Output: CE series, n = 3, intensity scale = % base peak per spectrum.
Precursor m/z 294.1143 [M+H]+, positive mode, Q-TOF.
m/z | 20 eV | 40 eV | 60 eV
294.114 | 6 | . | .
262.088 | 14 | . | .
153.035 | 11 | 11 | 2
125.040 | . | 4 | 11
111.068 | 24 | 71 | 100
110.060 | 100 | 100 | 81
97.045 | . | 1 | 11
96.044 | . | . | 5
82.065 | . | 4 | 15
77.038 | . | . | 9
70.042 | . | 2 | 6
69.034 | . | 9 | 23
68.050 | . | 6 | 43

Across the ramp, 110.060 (C6H8NO+) is the base peak at the low end and 111.068 (C6H9NO+) at the high end.
Fragments	262.088 C14H13FNO3+, 153.035 C8H6FO2+, 125.040 C7H6FO+, 111.068 C6H9NO+, 110.060 C6H8NO+, 97.045 C6H6F+, 82.065 C5H8N+, 68.050 C4H6N+
Formula	C15H16FNO4
Smiles	COC(=O)c1cc(F)c(C)c(OCc2nc(C)c(C)o2)c1
